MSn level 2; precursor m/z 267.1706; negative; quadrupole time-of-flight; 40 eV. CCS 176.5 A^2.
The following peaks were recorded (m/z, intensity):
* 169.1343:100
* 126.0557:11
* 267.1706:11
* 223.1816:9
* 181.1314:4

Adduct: [M-H]-
Fragments: 223.1816 C13H23N2O-; 169.1343 C9H17N2O-; 126.0557 C6H8NO2-
Formula: C14H24N2O3
Smiles: CC1CCCCC1NC(=O)CN1CCC(C(=O)O)C1
